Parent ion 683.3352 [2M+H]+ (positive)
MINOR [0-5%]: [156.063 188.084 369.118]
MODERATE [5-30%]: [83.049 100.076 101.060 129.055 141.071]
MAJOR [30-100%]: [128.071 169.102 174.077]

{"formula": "C20H23NO4", "fragments": "174.077 C7H12NO4+, 169.102 C13H13+, 129.055 C6H9O3+, 128.071 C6H10NO2+, 101.060 C5H9O2+, 100.076 C5H10NO+, 83.049 C5H7O+", "smiles": "CC1CC(C(=O)NC(C)(C)c2ccc3ccccc3c2)OC1C(=O)O", "instrument": "Bruker timsTOF Pro 2", "collision_energy": "60 eV", "ccs": "252.5"}
